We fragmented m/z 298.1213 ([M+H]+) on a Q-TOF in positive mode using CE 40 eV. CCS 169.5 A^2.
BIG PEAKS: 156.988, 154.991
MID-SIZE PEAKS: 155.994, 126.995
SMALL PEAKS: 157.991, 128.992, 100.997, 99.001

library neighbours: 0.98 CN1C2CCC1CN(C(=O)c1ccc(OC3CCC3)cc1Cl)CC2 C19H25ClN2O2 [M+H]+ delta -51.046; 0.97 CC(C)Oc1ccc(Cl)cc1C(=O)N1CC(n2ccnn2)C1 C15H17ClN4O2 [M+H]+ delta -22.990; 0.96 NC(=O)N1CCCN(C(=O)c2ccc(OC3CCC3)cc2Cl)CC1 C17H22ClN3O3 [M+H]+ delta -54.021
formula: C15H20ClNO3
fragments: 154.991 C7H4ClO2+; 126.995 C6H4ClO+; 99.001 C5H4Cl+
rdbe: 6
groups: amide, methoxy, benzene ring, aryl chloride
smiles: COCC1CCN1C(=O)c1ccc(OC(C)C)cc1Cl
